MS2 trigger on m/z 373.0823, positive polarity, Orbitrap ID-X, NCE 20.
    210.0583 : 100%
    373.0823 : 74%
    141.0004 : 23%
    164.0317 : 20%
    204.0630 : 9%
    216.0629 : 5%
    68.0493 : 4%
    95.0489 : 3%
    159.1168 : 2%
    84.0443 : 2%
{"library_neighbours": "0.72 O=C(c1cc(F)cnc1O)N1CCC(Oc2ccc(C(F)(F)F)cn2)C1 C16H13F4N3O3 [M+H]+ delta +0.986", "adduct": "[M+H]+", "candidate_formulas": "C16H15F3N2O3S (-1.4 ppm), C11H10F2N8O5 (+2.2 ppm), C9H12F4N8O2S (+2.7 ppm), C24H11F3O (-3.2 ppm), C11H18F2N4O4S2 (+3.4 ppm); 80 CHNOPSFCl formulas within 5 ppm", "formula": "C16H15F3N2O3S", "smiles": "c1cc(C(F)(F)F)cc(OC2CCN(S(=O)(=O)c3ccccc3)C2)n1"}
